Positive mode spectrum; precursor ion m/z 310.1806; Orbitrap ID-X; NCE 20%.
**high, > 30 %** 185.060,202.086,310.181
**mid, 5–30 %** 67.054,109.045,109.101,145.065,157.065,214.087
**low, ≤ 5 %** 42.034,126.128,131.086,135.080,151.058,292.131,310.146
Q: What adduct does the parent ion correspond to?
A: [M+H]+
Q: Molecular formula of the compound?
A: C20H23NO2
Q: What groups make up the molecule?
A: amide; benzene ring
Q: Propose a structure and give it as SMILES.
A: O=C(COc1ccc2ccccc2c1)NCCC1=CCCCC1
